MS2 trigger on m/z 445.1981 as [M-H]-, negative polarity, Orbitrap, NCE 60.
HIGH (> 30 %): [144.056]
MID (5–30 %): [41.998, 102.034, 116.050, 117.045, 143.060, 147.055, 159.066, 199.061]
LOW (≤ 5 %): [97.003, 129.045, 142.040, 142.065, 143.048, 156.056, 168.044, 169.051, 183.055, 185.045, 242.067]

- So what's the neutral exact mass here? 446.2066
- The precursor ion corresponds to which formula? C24H25N6O3-
- Identify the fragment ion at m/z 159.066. C8H7N4-
- Determine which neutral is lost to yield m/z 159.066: C16H18N2O3
- Formula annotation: C24H26N6O3
- Structure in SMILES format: CC(C)(C)OC(=O)NC(Cc1c[nH]c2ccccc12)C(=O)NNc1ncnc2ccccc12
